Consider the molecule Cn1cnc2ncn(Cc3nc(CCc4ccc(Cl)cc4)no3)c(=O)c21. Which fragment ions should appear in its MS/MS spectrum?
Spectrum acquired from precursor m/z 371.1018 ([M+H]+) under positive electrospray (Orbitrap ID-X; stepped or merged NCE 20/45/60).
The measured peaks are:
* 103.0541 | 11 "C8H7+"
* 133.0509 | 16 "C6H5N4+"
* 134.0349 | 24 "C6H4N3O+"
* 135.0665 | 27 "C6H7N4+"
* 139.0309 | 9 "C8H8Cl+"
* 151.0615 | 49 "C6H7N4O+"
* 163.0616 | 100 "C7H7N4O+"
* 164.0694 | 25
* 181.0722 | 24
* 191.0566 | 22
* 233.0788 | 31 "C9H9N6O2+"
* 371.1020 | 45 "C17H16ClN6O2+"
